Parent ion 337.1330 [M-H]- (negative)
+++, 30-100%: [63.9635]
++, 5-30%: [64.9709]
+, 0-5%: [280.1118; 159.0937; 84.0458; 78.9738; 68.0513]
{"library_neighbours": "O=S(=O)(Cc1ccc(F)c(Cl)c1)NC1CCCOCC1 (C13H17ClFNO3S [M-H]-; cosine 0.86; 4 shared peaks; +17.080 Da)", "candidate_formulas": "C10H23ClN8OS (-0.4 ppm), C15H22N4O3S (-2.9 ppm), C15H28ClO4P (-3.2 ppm), C10H17F3N8O2 (-7.0 ppm); 53 CHNOPSFCl formulas within 10 ppm", "formula": "C15H22N4O3S", "precursor_ion": "C15H21N4O3S-", "groups": "nitrile, sulfonamide, pyrazole", "smiles": "CCn1cc(C2OCCCC2NS(=O)(=O)CC2(C#N)CC2)cn1", "instrument": "Bruker timsTOF Pro 2", "collision_energy": "60 eV", "ccs": "179.6"}
